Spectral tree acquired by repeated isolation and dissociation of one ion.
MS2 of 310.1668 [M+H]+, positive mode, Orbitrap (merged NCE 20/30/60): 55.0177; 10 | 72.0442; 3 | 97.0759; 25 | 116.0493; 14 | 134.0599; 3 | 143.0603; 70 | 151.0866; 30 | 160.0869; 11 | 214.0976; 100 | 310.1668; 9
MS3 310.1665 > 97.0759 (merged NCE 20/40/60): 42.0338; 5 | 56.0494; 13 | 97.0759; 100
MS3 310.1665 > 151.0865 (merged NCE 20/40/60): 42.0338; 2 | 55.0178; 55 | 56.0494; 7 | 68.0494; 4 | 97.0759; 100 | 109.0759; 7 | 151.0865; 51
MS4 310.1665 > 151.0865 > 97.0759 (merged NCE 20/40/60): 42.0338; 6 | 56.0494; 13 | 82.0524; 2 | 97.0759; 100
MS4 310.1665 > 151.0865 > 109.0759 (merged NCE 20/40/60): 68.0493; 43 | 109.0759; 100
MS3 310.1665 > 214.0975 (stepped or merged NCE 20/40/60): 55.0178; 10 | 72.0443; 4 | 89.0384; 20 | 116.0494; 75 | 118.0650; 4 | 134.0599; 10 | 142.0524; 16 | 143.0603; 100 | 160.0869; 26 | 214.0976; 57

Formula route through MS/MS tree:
C17H20N5O+ -(C12H11N3O)-> C5H9N2+
C17H20N5O+ -(C9H9N3)-> C8H11N2O+ -(C3H2O)-> C5H9N2+
C17H20N5O+ -(C9H9N3)-> C8H11N2O+ -(C2H2O)-> C6H9N2+
C17H20N5O+ -(C5H8N2)-> C12H12N3O+
Formula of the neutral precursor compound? C17H19N5O. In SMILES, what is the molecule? Cc1cc(C)n(CCC(=O)NN=Cc2c[nH]c3ccccc23)n1.
